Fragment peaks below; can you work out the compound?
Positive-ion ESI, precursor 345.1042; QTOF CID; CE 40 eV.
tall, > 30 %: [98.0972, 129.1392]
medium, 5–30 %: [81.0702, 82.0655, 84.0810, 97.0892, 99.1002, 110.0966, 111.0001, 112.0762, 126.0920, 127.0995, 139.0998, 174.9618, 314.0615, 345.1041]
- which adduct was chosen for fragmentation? [M+H]+
- Exact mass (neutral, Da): 344.0961
- Ion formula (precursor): C15H22ClN2O3S+
- For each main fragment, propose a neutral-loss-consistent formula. 174.9618 C6H4ClO2S+; 129.1392 C7H17N2+; 127.0995 C7H13NO+; 112.0762 C6H10NO+; 111.0001 C6H4Cl+; 98.0972 C6H12N+; 97.0892 C6H11N+; 84.0810 C5H10N+
- Formula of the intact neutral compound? C15H21ClN2O3S
- Sum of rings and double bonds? 6
- Substructures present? amide, secondary amine, benzene ring, piperidine, aryl chloride
- Best-matching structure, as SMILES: c1cc(S(=O)(=O)CC(=O)N2CCCC(CNC)C2)ccc1Cl
